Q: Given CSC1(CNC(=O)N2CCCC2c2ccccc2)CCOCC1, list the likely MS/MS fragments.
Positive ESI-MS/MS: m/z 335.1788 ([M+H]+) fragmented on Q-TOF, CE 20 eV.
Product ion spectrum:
Minor (≤ 5 %): 148.113 105.034 | Moderate (5–30 %): 335.180 257.166 145.069 131.086 97.066 | Major (> 30 %): 287.176 191.118 174.092
